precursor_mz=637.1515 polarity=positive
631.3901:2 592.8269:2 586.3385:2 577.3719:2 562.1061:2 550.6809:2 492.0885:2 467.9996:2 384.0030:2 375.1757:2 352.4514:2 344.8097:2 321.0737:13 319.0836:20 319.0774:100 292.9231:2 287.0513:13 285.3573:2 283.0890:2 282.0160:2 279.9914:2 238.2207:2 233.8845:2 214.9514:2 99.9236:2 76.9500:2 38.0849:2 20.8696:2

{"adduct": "[2M+H]+", "neutral_mass": "318.0708", "formula": "C12H18N2O4S2", "fragments": "319.0774 C12H19N2O4S2+", "groups": "ester, methoxy, secondary amine, sulfonamide, piperazine, thiophene", "smiles": "COC(=O)c1sccc1S(=O)(=O)N1CCNC(C)C1C", "name": "methyl 3-[(2,3-dimethylpiperazin-1-yl)sulfonyl]thiophene-2-carboxylate", "instrument": "Bruker timsTOF Pro 2", "collision_energy": "stepped 20/40/60 eV", "ccs": "234.7"}
